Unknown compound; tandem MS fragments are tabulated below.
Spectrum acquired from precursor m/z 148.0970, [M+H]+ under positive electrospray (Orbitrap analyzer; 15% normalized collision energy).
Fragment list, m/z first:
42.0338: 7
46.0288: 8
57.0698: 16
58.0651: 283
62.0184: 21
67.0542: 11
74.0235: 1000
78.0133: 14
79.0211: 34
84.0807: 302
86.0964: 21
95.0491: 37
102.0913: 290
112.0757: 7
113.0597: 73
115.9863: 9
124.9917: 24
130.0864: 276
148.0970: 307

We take [M+H]+, so the intact neutral weighs 148.0970 - 1.0073 = 147.0897 Da.
With 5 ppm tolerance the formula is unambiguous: C6H13NO3 (+1.2 ppm, RDBE 1).
Fragment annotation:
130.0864 C6H12NO2+, loss of water (H2O)
102.0913 C5H12NO+, loss of formic acid (or H2O + CO) (CH2O2)
84.0807 C5H10N+, loss of CH4O3
74.0235 C2H4NO2+, loss of C4H10O
58.0651 C3H8N+, loss of C3H6O3
Fragment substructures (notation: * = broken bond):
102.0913 *C(N)C(C)C(C)O
84.0807 *C(C)C(C)C(*)N
74.0235 *C(N)C(=O)O
58.0651 *C(C)C(*)N
It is Hydroxyisoleucine, C6H13NO3; SMILES string CC(O)C(C)C(N)C(=O)O.
Where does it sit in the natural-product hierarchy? Amino acids and Peptides > Small peptides > Aminoacids
Which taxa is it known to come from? Trigonella foenum-graecum
